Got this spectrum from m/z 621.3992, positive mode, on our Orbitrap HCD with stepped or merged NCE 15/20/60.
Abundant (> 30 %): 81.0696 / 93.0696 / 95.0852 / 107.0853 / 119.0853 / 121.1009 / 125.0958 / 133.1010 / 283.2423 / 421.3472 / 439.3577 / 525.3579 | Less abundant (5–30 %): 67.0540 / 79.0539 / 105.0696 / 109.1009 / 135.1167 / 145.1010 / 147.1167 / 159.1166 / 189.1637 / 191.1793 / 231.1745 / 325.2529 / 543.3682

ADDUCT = [M+H]+
NEUTRAL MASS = 620.3924
FRAGMENTS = 439.3577 C30H47O2+, 421.3472 C30H45O+, 125.0958 C8H13O+, 107.0853 C8H11+, 95.0852 C7H11+
FORMULA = C35H56O9
RDBE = 8
CLASS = Triterpenoids
GROUPS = carboxylic acid; ester; alcohol; steroid-type tetracycle
SMILES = C=C(C)C(O)CCC(C)(O)C1(O)CCC2(C)C1C(OC(C)=O)CC1C3(C)CCC(OC(=O)CC(=O)O)C(C)(C)C3CCC12C
